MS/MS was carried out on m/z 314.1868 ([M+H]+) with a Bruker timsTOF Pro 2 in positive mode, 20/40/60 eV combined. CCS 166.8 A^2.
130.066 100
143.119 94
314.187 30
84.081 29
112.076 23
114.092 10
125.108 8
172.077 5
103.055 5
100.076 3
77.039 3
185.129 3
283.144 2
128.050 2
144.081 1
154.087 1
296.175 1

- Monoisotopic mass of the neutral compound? 313.1790
- Formula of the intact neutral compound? C18H23N3O2
- Annotated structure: CNC(=O)C1CCCN(C(=O)CCc2c[nH]c3ccccc23)C1
